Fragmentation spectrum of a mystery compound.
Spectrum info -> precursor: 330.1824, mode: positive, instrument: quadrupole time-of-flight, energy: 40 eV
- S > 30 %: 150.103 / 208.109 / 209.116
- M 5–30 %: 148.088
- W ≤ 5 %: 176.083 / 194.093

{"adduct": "[M+H]+", "formula": "C18H23N3O3", "smiles": "O(c1cccc(C)c1C)C(C)c1nnc2n1CCC(C(=O)OC)C2"}
